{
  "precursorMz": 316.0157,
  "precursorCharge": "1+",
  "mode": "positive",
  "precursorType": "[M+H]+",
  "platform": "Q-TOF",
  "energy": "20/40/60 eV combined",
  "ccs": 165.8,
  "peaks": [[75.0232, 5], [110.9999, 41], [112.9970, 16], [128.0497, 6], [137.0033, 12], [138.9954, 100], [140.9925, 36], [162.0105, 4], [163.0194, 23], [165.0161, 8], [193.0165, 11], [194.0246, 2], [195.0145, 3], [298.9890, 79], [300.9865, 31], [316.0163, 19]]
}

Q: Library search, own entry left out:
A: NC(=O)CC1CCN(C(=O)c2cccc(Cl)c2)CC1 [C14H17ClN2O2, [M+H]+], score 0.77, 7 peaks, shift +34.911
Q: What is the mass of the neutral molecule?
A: 315.0081
Q: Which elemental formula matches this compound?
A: C11H10ClN3O4S
Q: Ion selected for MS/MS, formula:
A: C11H11ClN3O4S+
Q: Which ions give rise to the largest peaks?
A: 298.9890 C11H8ClN2O4S+; 193.0165 C9H6ClN2O+; 110.9999 C6H4Cl+; 75.0232 C6H3+
Q: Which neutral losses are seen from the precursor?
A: H3N (ammonia) to 298.9890
Q: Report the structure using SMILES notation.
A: NC(=O)CS(=O)(=O)Cc1noc(-c2ccc(Cl)cc2)n1
